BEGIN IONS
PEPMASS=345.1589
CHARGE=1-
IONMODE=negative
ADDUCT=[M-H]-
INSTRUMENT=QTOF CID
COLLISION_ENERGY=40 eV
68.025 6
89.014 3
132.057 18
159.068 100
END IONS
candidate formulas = C18H18N8 (+2.1 ppm), C12H20F2N8O2 (-4.5 ppm), C9H24ClFN8O3 (+5.2 ppm), C14H26ClF3N2O2 (+7.8 ppm); 54 CHNOPSFCl formulas within 10 ppm
formula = C18H18N8
fragments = 159.068 C8H7N4-, 68.025 C2H2N3-
smiles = c1ncn(Cc2ccc(CNc3ccc4nnc(C5CC5)n4n3)cc2)n1
